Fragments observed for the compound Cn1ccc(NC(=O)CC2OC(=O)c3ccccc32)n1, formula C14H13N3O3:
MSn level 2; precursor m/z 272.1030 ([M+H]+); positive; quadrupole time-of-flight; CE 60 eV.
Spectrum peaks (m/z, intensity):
133.029; 54 = C8H5O2+
131.049; 12 = C9H7O+
124.051; 31 = C5H6N3O+
116.050; 10 = C8H6N+
105.034; 49 = C7H5O+
103.054; 52 = C8H7+
101.039; 24 = C8H5+
98.071; 23 = C4H8N3+
96.056; 33 = C4H6N3+
81.045; 10 = C4H5N2+
77.039; 100 = C6H5+
69.008; 8
